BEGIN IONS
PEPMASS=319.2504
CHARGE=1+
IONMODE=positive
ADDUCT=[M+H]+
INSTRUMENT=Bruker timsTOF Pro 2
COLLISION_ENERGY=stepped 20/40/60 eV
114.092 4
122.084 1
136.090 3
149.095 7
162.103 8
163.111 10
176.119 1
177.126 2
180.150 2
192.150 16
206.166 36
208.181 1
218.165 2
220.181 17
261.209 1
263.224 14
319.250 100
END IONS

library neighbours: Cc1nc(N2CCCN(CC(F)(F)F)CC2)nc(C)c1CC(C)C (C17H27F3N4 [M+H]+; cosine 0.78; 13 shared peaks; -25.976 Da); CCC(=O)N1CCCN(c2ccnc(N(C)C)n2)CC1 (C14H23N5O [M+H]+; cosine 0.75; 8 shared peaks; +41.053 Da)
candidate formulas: C18H30N4O (+3.7 ppm), C18H38S2 (+5.1 ppm), C15H34N4OS (-6.9 ppm), C17H34O5 (+7.9 ppm); 8 CHNOPSFCl formulas within 10 ppm
formula: C18H30N4O
precursor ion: C18H31N4O+
smiles: CCC(=O)N1CCCN(c2nc(C)c(CC(C)C)c(C)n2)CC1
